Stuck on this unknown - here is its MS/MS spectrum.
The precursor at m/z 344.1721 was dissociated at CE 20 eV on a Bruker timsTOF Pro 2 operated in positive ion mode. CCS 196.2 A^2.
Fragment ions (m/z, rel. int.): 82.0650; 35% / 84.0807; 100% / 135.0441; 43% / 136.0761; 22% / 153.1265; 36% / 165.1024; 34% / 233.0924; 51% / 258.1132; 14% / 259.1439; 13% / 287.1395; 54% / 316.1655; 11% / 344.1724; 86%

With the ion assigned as [M+H]+, the free molecule has mass 344.1721 - 1.0073 = 343.1648.
Formula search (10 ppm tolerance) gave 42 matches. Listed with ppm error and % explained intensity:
C17H21N5O3 +1.1 ppm, 100%
C12H22ClN9O +3.6 ppm, 100%
C11H22N9O2P +4.1 ppm, 100%
C15H20F3N5O +8.2 ppm, 97%
Tied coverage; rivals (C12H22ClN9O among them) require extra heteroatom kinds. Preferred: C17H21N5O3, +1.1 ppm, RDBE 10.
With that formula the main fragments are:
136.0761 C8H10NO+, loss of C9H12N4O2
135.0441 C8H7O2+, loss of C9H15N5O
84.0807 C5H10N+, loss of C12H12N4O3; tetrahydropyridinium (piperidine type)
82.0650 C5H8N+, loss of C12H14N4O3
Annotation: Cc1c(C(=O)NCc2cccc3c2OCO3)nnn1C1CCNCC1, C17H21N5O3
